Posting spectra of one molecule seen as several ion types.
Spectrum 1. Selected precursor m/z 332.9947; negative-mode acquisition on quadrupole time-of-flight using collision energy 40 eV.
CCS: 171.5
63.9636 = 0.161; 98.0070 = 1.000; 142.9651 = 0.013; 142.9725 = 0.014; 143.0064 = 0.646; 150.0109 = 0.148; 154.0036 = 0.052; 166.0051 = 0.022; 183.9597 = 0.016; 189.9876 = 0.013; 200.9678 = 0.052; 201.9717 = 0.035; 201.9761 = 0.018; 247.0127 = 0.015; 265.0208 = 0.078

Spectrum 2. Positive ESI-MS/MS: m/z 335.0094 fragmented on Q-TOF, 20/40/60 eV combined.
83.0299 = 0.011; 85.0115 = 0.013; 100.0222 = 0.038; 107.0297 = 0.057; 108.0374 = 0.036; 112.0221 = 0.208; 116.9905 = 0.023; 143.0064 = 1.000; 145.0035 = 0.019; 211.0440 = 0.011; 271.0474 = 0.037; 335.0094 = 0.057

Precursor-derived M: 334.0020 from 332.9947 as [M-H]-, 334.0021 from 335.0094 as [M+H]+.
Provide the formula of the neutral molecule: C12H12ClFN2O2S2. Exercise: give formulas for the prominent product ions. from the [M+H]+ precursor, 143.0064 C7H5ClF+; 108.0374 C7H5F+; 107.0297 C7H4F+. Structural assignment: Cc1cnc(CNS(=O)(=O)Cc2cc(Cl)ccc2F)s1.
